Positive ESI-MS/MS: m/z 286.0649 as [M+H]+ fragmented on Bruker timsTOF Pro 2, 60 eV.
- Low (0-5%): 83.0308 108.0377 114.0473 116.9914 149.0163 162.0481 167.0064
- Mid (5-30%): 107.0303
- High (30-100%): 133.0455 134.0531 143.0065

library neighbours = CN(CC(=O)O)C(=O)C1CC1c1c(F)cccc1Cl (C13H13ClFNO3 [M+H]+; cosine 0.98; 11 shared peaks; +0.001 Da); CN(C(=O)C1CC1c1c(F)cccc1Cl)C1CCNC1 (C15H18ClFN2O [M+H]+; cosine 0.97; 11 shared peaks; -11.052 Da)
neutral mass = 285.0568
candidate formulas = C22H7N (-0.8 ppm), C8H17Cl2N5S (-1.9 ppm), C13H13ClFNO3 (+2.9 ppm), C11H9F2N3O4 (+5.3 ppm), C7H16N3O5PS (+9.8 ppm); 42 CHNOPSFCl formulas within 10 ppm
formula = C13H13ClFNO3
smiles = O=C(NCCC(=O)O)C1CC1c1c(F)cccc1Cl
